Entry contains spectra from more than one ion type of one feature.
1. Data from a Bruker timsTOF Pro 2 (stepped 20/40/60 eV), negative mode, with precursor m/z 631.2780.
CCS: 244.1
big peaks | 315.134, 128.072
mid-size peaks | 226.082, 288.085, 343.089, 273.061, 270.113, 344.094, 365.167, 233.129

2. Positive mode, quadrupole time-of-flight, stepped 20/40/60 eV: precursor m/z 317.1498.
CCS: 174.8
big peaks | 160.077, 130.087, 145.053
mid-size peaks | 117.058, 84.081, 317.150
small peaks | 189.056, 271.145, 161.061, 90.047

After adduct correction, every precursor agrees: 316.1426 from 631.2780 as [2M-H]-, 316.1425 from 317.1498 as [M+H]+.
{"formula": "C17H20N2O4", "fragments": "from the [2M-H]- precursor, 315.134 C17H19N2O4-, 270.113 C16H16NO3-, 233.129 C13H17N2O2-, 128.072 C6H10NO2-", "smiles": "COc1ccc2[nH]cc(CC(=O)N3CCCCC3C(=O)O)c2c1"}
